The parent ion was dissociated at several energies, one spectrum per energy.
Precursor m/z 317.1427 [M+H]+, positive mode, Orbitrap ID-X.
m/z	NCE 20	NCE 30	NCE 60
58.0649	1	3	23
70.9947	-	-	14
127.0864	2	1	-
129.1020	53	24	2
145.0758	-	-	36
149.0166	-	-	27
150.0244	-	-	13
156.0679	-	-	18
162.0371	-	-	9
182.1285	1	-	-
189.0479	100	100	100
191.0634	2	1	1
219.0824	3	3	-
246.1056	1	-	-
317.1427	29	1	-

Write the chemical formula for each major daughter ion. 189.0479 C10H9N2S+, 150.0244 C7H6N2S+, 149.0166 C7H5N2S+, 129.1020 C6H13N2O+, 58.0649 C3H8N+. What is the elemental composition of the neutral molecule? C16H20N4OS. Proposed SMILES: c1cccc(Nc2nc(CN(C)C3CCN(C)C3=O)cs2)c1. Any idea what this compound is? 1-methyl-3-[methyl({[2-(phenylamino)-1,3-thiazol-4-yl]methyl})amino]pyrrolidin-2-one.
